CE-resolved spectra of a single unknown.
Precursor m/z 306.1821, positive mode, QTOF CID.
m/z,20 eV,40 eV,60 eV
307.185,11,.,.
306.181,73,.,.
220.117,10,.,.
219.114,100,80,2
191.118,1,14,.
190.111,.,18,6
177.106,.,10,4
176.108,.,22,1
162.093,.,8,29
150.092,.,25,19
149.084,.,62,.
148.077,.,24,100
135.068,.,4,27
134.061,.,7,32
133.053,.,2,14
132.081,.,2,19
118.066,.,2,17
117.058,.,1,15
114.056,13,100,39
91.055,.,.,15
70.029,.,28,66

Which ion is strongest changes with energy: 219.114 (C12H15N2O2+) at the low end, 148.077 (C9H10NO+) at the high end.
1. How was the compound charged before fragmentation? [M+H]+
2. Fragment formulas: 219.114 C12H15N2O2+; 191.118 C11H15N2O+; 190.111 C11H14N2O+; 176.108 C11H14NO+; 162.093 C10H12NO+; 150.092 C9H12NO+; 149.084 C9H11NO+; 148.077 C9H10NO+
3. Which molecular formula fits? C16H23N3O3
4. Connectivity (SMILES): COc1cccc(N2CCN(C(=O)N3CCOCC3)CC2)c1
